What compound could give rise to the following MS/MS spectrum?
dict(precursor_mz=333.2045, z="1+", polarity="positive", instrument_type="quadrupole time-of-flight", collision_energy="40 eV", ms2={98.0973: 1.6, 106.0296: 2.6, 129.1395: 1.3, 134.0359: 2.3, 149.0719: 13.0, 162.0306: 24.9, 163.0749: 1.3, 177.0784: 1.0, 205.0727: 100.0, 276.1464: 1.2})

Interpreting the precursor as [M+H]+ gives M = 333.2045 - 1.0073, i.e. 332.1972 Da.
25 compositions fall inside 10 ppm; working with C16H24N6O2 (+3.5 ppm; RDBE 8).
Fragments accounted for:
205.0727 C9H9N4O2+, loss of C7H16N2
162.0306 C7H4N3O2+, loss of C9H21N3
Substructures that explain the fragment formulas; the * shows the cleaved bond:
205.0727 *CCNC(=O)c1ccc2n[nH]c(=O)n2c1
162.0306 *C(=O)c1ccc2n[nH]c(=O)n2c1
Final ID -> CN1CCN(CCNC(=O)c2ccc3n[nH]c(=O)n3c2)CC1(C)C | C16H24N6O2
